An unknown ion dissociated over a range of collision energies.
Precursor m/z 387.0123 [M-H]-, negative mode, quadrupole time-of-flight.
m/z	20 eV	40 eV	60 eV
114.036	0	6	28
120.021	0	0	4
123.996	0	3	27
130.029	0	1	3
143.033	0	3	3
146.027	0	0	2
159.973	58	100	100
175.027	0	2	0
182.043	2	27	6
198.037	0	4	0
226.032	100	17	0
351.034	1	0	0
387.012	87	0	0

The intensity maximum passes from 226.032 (C10H6F2NO3-) at low energy to 159.973 (C6H4Cl2N-) at high energy.
Assign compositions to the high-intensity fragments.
226.032 C10H6F2NO3-; 182.043 C9H6F2NO-; 159.973 C6H4Cl2N-; 123.996 C6H3ClN-
What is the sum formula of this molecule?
C16H12Cl2F2N2O3
What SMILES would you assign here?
O=C(CNC(=O)c1ccc(OC(F)F)cc1)Nc1cc(Cl)ccc1Cl
